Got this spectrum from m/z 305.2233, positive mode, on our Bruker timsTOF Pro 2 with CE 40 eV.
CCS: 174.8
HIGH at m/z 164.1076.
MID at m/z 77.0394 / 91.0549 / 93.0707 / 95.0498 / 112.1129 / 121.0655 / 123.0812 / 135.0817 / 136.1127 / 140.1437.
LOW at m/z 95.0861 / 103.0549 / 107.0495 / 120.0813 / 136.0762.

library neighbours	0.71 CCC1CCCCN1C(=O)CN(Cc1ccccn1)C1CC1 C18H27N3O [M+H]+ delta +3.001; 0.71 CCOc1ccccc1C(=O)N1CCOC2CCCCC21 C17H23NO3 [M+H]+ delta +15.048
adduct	[M+H]+
formula	C18H28N2O2
smiles	CC(C(=O)N(C)C1CCCCC1)N1CCCc2occc2C1
